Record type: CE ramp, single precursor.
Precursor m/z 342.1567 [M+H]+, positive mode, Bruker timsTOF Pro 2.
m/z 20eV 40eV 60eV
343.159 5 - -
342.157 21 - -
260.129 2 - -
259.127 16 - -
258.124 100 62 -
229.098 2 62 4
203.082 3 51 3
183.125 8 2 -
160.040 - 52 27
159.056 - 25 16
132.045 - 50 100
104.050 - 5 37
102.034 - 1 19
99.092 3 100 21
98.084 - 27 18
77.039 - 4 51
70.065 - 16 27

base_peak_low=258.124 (C14H16N3O2+); base_peak_high=132.045 (C8H6NO+)
formula: C17H19N5O3
smiles: Cc1nc(CN2CCN(C(=O)Cc3noc4ccccc34)CC2)no1
